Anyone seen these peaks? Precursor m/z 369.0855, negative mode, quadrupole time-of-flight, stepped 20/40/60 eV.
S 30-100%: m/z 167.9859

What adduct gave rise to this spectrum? [M+HCOO]-. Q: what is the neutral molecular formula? C15H17ClN2O4. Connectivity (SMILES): O=C(CCn1c(=O)oc2cc(Cl)ccc21)N(CCO)C1CC1.
